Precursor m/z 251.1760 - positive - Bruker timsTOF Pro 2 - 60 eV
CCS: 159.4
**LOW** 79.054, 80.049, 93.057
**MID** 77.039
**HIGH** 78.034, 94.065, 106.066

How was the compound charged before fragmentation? [M+H]+
Q: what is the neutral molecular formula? C14H22N2O2
Groups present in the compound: amide; alcohol; pyridine
Report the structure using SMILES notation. CCC(C)(C)C(O)C(=O)NCCc1ccccn1
